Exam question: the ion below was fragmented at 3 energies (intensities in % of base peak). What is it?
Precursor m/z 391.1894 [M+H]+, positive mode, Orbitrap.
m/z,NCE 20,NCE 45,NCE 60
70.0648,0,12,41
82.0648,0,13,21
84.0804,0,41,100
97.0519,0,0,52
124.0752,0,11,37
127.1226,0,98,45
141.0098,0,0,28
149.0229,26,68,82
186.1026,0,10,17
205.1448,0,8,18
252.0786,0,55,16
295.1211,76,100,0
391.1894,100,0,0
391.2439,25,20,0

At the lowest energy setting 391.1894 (C20H28ClN4O2+) is the base peak; at the highest, 84.0804 (C5H10N+) is.
Q: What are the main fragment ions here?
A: 295.1211 C15H20ClN2O2+, 252.0786 C13H15ClNO2+, 205.1448 C11H17N4+, 186.1026 C11H12N3+, 141.0098 C7H6ClO+, 127.1226 C7H15N2+, 124.0752 C7H10NO+, 84.0804 C5H10N+
Q: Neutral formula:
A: C20H27ClN4O2
Q: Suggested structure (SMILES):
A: c1(OCC(=O)N2CCCN(CCn3nc(C)cc3C)CC2)ccc(Cl)cc1
